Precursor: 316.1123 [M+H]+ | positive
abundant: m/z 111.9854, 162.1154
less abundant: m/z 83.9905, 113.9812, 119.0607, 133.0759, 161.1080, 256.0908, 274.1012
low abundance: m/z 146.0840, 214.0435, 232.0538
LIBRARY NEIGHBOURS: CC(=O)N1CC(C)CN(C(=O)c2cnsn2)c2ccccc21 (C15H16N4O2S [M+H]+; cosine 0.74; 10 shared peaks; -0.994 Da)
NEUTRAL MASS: 315.1041
FORMULA: C16H17N3O2S
FRAGMENTS: 274.1012 C14H16N3OS+; 162.1154 C10H14N2+; 161.1080 C10H13N2+; 119.0607 C7H7N2+; 111.9854 C4H2NOS+
SMILES: CC(=O)N1CC(C)CN(C(=O)c2cscn2)c2ccccc21
INSTRUMENT: Bruker timsTOF Pro 2
COLLISION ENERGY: 40 eV
CCS: 164.7
